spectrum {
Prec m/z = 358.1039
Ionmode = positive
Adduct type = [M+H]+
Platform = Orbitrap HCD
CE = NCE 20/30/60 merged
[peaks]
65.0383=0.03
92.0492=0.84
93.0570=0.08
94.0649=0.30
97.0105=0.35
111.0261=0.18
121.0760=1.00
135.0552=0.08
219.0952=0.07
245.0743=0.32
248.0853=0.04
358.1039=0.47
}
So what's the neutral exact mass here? 357.0970. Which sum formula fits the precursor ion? C18H20N3OS2+. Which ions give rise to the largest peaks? 121.0760 C7H9N2+, 97.0105 C5H5S+, 92.0492 C6H6N+. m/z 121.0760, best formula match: C7H9N2+. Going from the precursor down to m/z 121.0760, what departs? C11H11NOS2. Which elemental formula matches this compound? C18H19N3OS2. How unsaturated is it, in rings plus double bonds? 11. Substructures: urea, pyridine, thiophene. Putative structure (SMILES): O=C(NCc1cccs1)N(CCc1cccs1)Cc1cccnc1.
